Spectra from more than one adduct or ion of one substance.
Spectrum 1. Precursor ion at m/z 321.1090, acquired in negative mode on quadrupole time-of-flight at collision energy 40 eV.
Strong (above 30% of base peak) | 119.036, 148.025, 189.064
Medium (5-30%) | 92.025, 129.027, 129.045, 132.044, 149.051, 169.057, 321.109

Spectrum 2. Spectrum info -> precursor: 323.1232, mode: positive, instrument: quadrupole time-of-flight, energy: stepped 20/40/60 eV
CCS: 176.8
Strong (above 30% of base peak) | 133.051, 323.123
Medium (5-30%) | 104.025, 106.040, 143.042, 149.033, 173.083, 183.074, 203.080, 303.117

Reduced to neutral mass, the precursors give 322.1163 from 321.1090 as [M-H]-, 322.1159 from 323.1232 as [M+H]+.
Predicted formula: C14H13F3N6. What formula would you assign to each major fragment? from the [M+H]+ precursor, 303.117 C14H13F2N6+, 203.080 C9H10F3N2+, 183.074 C9H9F2N2+, 133.051 C6H5N4+, 106.040 C5H4N3+. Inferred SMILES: N#Cc1cnc(NCC2CCc3nc(C(F)(F)F)cn3C2)cn1.
